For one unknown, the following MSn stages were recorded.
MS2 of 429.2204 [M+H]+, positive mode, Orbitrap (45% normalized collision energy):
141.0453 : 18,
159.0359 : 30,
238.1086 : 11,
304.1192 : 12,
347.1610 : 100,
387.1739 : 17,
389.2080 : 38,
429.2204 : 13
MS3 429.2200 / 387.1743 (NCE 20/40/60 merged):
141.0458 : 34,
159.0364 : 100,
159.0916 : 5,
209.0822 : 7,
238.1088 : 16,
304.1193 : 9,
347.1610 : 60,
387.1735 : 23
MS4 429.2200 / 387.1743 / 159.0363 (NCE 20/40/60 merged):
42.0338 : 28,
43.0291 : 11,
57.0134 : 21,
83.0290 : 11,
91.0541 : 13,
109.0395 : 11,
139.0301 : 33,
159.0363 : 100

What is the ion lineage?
C22H27F2N6O+, minus C3H6 gives C19H21F2N6O+, minus C13H16N4 gives C6H5F2N2O+
Molecular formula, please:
C22H26F2N6O
Compound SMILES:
CC(C)n1c(N2CC3CN(C(=O)c4cn(C)nc4C(F)F)CC3C2)nc2ccccc21
